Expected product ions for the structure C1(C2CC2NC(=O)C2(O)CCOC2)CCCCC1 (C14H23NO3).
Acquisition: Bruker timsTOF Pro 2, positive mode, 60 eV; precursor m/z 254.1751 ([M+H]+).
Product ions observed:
MAJOR [> 30 %]: 81.0702 [C6H9+] 79.0545 [C6H7+]
MODERATE [5–30 %]: 93.0711 [C7H9+] 87.0448 [C4H7O2+] 83.0852 [C6H11+] 77.0390 [C6H5+]
MINOR [≤ 5 %]: 127.0526 121.1008 [C9H13+]
